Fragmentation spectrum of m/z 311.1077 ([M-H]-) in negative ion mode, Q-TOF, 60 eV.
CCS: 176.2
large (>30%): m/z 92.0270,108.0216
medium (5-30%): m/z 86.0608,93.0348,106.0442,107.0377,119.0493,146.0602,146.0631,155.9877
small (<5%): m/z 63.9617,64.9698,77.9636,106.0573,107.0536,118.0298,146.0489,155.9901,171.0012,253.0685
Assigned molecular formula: C14H20N2O4S. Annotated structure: COc1ccc(S(=O)(=O)NC2CCN(C(C)=O)CC2)cc1.
